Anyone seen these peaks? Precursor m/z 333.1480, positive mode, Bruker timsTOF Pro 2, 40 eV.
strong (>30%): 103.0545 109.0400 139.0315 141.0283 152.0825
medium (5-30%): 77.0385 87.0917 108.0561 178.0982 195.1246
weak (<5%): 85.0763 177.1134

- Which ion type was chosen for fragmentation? [M+H]+
- Formula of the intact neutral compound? C17H21ClN4O
- SMILES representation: Cc1cc(C(=O)N2CCN(C(C)c3ccc(Cl)cc3)CC2)[nH]n1
